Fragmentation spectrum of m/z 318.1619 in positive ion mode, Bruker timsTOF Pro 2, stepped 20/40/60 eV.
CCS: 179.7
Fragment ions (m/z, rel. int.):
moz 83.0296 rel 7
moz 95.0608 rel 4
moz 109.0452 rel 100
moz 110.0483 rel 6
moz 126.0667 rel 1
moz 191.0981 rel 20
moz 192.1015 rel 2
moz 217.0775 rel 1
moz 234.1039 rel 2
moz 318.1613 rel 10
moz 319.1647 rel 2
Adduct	[M+H]+
Formula	C17H20FN3O2
Smiles	O=C(c1c[nH]c(C)n1)N(Cc1ccc(F)cc1)C1CCOCC1
Name	N-[(4-fluorophenyl)methyl]-2-methyl-N-(oxan-4-yl)-1H-imidazole-4-carboxamide
